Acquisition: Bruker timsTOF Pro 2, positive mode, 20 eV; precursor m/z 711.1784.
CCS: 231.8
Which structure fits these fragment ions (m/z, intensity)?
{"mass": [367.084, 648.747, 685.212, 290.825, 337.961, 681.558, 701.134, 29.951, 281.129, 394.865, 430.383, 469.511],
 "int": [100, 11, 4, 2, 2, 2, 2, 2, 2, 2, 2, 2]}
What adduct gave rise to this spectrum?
[2M+Na]+
Molecular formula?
C15H18ClFN2O4
